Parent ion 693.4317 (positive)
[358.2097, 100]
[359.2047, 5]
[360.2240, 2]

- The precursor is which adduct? [2M+Na]+
- Formula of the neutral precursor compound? C18H29N3O3
- Assigned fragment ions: 358.2097 C18H29N3NaO3+
- MS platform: Bruker timsTOF Pro 2
- Which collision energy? 60 eV
- CCS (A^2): 274.6
